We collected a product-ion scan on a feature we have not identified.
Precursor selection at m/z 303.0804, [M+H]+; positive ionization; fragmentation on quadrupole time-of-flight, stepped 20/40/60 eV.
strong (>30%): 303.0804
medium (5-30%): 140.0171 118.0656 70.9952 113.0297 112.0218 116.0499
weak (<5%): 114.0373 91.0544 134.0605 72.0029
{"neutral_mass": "302.0725", "precursor_ion": "C15H15N2O3S+", "diagnostic_ions": "91.0544 = benzyl/tropylium", "formula": "C15H14N2O3S", "rdbe": "10", "groups": "carboxylic acid, amide, benzene ring, thiazole", "smiles": "Cc1nc(C)c(C(=O)N2CC(C(=O)O)c3ccccc32)s1"}
